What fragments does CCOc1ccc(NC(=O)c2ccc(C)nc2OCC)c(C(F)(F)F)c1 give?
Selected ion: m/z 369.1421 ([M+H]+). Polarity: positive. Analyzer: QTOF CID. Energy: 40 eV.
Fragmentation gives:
| m/z | rel. int. |
|---|---|
| 108.046 | 7 |
| 136.040 | 100 |
| 164.071 | 32 |
| 225.067 | 6 |
| 253.062 | 9 |
| 281.094 | 9 |
| 301.099 | 15 |
Ion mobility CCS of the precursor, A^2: 183.7
